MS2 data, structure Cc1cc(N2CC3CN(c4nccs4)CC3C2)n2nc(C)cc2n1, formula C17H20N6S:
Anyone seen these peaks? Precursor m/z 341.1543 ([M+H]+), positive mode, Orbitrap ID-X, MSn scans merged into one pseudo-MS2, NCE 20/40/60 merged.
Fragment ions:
mz	Rel. Int. (%)	assignment
53.0385	4.4	C4H5+
54.0338	3.7
58.9949	6.9
67.0290	7.1
77.0385	3.2	C6H5+
79.0541	3.6	C6H7+
80.0494	5.3	C5H6N+
105.0698	4.2
121.0759	19.1
122.0712	3.7
125.0708	3.8
127.0323	7.5	C5H7N2S+
133.0633	14.1	C7H7N3+
134.0963	20.1
148.0868	56.2	C8H10N3+
151.0323	6.8	C7H7N2S+
174.1026	4.2	C10H12N3+
175.0979	13.7	C9H11N4+
341.1538	100.0	C17H21N6S+
